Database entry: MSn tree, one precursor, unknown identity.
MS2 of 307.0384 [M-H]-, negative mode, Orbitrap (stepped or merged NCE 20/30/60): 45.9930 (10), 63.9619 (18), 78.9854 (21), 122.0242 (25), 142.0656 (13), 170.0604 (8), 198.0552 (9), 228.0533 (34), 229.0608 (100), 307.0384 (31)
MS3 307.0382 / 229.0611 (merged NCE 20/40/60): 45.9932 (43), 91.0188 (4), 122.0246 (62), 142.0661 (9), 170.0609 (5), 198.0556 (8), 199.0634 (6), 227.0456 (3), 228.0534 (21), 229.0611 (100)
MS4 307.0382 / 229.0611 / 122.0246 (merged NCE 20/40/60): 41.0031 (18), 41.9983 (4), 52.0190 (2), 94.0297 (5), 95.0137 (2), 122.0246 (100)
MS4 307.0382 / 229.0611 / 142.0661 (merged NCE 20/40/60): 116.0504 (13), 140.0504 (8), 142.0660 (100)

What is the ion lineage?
C13H11N2O5S-, minus CH2O2S gives C12H9N2O3-, minus C6H5NO gives C6H4NO2-
Q: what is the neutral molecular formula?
C13H12N2O5S
Any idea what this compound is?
nimesulide
Tentative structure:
CS(=O)(=O)Nc1ccc([N+](=O)[O-])cc1Oc1ccccc1
